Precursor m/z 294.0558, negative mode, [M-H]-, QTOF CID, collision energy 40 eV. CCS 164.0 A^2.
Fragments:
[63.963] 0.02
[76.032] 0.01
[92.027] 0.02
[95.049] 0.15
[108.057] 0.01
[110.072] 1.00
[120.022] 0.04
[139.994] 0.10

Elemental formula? C12H13N3O4S. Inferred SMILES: c1(C(=O)O)cccc(S(=O)(=O)Nc2cc(C)nn2C)c1.
